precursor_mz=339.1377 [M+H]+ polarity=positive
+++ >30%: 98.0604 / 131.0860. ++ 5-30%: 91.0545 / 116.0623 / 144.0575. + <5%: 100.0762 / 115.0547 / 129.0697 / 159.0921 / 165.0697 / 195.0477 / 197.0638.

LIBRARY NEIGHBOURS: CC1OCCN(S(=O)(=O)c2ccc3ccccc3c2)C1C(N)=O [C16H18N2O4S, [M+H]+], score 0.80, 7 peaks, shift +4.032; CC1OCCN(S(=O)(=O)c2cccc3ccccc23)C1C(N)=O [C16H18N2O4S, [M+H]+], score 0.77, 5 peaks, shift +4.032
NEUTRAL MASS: 338.1300
CANDIDATE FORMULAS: C16H22N2O4S (+1.2 ppm), C14H24FO6P (+2.9 ppm), C12H15F5N6 (+7.7 ppm); 65 CHNOPSFCl formulas within 10 ppm
FORMULA: C16H22N2O4S
SMILES: CC1OCCN(S(=O)(=O)c2ccc3c(c2)CCCC3)C1C(N)=O
INSTRUMENT: Bruker timsTOF Pro 2
COLLISION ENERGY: 40 eV
CCS: 176.0
